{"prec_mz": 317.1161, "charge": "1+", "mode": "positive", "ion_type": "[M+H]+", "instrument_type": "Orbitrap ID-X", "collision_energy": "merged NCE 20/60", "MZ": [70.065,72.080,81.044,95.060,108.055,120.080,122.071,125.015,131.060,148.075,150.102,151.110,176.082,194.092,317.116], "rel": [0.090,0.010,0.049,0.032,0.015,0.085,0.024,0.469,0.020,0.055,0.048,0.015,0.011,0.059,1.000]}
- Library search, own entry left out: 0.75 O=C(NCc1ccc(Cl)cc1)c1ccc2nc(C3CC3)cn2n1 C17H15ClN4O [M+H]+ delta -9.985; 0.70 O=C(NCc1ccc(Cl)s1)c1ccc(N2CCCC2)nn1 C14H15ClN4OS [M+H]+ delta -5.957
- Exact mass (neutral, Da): 316.1091
- Possible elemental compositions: C16H25ClS2 (+0.6 ppm), C16H17ClN4O (-0.8 ppm), C13H17F5O3 (-3.0 ppm), C14H21O6P (+3.9 ppm), C9H14ClFN10 (+4.0 ppm); 30 CHNOPSFCl formulas within 5 ppm
- Formula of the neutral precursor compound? C16H17ClN4O
- Write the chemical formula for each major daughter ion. 125.015 C7H6Cl+, 81.044 C4H5N2+, 70.065 C4H8N+
- Are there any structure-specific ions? 125.015 = chlorobenzyl, 70.065 = pyrrolinium (proline/pyrrolidine immonium)
- Translate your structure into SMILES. O=C(NCc1ccccc1Cl)c1ccc(N2CCCC2)nn1
